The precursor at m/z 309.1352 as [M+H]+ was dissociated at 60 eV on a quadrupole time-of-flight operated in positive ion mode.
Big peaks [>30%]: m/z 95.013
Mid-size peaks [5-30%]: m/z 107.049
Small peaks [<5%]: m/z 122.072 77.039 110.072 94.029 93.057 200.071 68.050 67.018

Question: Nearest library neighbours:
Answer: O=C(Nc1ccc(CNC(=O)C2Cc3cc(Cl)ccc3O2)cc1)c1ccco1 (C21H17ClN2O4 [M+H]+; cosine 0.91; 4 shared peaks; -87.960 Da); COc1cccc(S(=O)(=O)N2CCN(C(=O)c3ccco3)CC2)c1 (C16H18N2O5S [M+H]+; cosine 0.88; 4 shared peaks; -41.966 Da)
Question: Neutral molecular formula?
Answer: C17H16N4O2
Question: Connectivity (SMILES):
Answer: O=C(Nc1ccc(Cc2nnc3n2CCC3)cc1)c1ccco1
